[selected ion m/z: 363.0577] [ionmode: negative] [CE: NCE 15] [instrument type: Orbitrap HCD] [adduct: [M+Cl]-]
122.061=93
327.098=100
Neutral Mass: 328.0882
Candidate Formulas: C17H16N2O3S (+0.4 ppm), C9H17F5N2O3S (+0.9 ppm), C13H19ClF2O5 (-1.9 ppm), C12H19F3N2OS2 (-2.4 ppm), C10H10F6N6 (+3.6 ppm); 38 CHNOPSFCl formulas within 5 ppm
Formula: C17H16N2O3S
Fragments: 122.061 C7H8NO-
Smiles: CC(O)(CNC(=O)c1csc(-c2ccccc2)n1)c1ccco1
